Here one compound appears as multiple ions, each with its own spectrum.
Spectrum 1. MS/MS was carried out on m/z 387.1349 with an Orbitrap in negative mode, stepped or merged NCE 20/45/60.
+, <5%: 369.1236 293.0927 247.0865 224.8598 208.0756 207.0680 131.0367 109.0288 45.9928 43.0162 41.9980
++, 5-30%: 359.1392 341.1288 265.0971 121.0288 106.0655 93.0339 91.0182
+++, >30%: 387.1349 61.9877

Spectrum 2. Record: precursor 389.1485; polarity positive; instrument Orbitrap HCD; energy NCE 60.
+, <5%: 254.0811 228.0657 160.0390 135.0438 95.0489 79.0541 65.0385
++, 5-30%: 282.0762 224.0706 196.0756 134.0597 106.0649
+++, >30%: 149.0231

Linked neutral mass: 388.1422 from 387.1349 as [M-H]-; 388.1412 from 389.1485 as [M+H]+
{"formula": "C23H20N2O4", "fragments": "from the [M+H]+ precursor, 282.0762 C16H12NO4+; 196.0756 C13H10NO+; 149.0231 C8H5O3+; 134.0597 C8H8NO+; 106.0649 C7H8N+", "smiles": "Cc1ccc(C(=O)N(C)c2ccccc2)cc1NC(=O)c1ccc2c(c1)OCO2"}
